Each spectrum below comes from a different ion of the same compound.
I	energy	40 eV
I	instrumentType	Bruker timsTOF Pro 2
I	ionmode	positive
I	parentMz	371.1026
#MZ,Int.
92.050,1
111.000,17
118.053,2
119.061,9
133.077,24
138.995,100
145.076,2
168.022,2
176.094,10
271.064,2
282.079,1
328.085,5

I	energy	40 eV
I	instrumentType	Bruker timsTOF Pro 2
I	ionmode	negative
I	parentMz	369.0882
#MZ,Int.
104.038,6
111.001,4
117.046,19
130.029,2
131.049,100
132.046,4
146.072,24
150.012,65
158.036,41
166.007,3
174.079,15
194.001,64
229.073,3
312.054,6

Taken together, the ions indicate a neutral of 370.0953 from 371.1026 as [M+H]+; 370.0955 from 369.0882 as [M-H]-.
- Which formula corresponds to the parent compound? C17H15ClN6O2
- Top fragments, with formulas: from the [M+H]+ precursor, 176.094 C8H10N5+; 138.995 C7H4ClO+; 133.077 C8H9N2+; 119.061 C7H7N2+; 111.000 C6H4Cl+
- What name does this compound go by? 2-[(3-chlorophenyl)formamido]-N-[3-(1-methyl-1H-1,2,3,4-tetrazol-5-yl)phenyl]acetamide
- Structure, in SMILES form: Cn1nnnc1-c1cccc(NC(=O)CNC(=O)c2cccc(Cl)c2)c1
